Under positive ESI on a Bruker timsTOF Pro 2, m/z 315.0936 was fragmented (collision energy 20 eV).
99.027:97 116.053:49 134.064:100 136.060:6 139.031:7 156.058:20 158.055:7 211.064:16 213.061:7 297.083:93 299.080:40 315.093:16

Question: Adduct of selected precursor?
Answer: [M+H]+
Question: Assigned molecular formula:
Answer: C14H19ClN2O2S
Question: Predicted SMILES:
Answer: O=C(NCCc1ccccc1Cl)NCC1(O)CCSC1
